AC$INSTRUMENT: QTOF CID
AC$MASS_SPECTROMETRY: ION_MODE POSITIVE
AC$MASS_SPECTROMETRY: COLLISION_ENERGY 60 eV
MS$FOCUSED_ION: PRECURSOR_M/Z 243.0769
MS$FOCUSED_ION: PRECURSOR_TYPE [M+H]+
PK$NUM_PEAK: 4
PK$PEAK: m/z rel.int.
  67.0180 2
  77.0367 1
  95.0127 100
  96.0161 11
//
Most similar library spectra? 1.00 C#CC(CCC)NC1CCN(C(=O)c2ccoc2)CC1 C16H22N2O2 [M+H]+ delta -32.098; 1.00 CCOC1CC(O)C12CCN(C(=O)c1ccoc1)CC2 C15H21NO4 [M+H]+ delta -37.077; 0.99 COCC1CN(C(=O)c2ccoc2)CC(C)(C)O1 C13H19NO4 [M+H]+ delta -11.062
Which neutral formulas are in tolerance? C8H13F3N2OS (-1.8 ppm), C13H10N2O3 (+2.0 ppm), C5H15ClN6OS (-8.4 ppm); 22 CHNOPSFCl formulas within 10 ppm
Anyone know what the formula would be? C13H10N2O3
Can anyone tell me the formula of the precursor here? C13H11N2O3+
What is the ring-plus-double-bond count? 10
Elucidated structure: n1oc(-c2ccoc2)nc1-c1ccccc1OC
